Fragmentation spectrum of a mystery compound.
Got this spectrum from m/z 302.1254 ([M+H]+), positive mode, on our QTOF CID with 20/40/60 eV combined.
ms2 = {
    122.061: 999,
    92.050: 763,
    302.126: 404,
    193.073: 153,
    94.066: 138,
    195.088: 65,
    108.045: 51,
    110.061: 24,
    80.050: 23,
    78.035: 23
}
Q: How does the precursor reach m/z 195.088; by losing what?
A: C6H5NO
Q: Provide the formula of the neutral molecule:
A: C14H15N5O3
Q: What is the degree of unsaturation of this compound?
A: 10
Q: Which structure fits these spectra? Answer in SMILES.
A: COc1ncccc1Cn1cnc2c1c(=O)n(C)c(=O)n2C
